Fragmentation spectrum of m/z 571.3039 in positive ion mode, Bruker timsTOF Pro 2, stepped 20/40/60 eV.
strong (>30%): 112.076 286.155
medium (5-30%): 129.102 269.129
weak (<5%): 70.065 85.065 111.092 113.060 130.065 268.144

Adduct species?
[2M+H]+
Write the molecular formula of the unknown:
C16H19N3O2
Which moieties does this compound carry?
amide; lactam; nitrile; benzene ring
Structure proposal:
CC1NC(=O)CCC1NC(=O)CCc1ccc(C#N)cc1
